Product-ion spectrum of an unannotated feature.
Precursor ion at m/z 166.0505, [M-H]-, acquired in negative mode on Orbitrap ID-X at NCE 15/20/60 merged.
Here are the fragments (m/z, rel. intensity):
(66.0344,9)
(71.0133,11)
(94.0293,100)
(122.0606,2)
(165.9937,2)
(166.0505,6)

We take [M-H]-, so the intact neutral weighs 166.0505 + 1.0073 = 167.0578 Da.
Even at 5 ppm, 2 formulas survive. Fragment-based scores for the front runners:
C6H11F2NS -1.5 ppm, 8%
C8H9NO3 -2.8 ppm, 100%
The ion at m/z 94.0293 discriminates the candidates: C8H9NO3 gives C5H4NO-, while C6H11F2NS offers no subformula.
Record: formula C8H9NO3; mass accuracy -2.8 ppm; RDBE 5; chosen by fragment support.
Observed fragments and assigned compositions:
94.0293 C5H4NO-, loss of C3H4O2
71.0133 C3H3O2-, loss of C5H5NO
66.0344 C4H4N-, loss of C4H4O3
Matched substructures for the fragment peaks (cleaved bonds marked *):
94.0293 *Oc1cccnc1
71.0133 *C(C)C(=O)O
Answer: C8H9NO3, CC(Oc1cccnc1)C(=O)O
